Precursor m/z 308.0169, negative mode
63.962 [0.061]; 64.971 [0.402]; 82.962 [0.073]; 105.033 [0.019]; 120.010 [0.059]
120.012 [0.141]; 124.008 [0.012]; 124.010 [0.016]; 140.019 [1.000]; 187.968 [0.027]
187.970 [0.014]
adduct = [M-H]-
formula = C11H13ClFNO4S
fragments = 140.019 C3H7FNO2S-, 120.012 C3H6NO2S-, 64.971 HO2S-, 63.962 O2S-
smiles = Cc1c(Cl)cc(S(=O)(=O)N(C)CCF)cc1C(=O)O
name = 3-chloro-5-[(2-fluoroethyl)(methyl)sulfamoyl]-2-methylbenzoic acid
instrument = Bruker timsTOF Pro 2
collision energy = 40 eV
ccs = 165.6
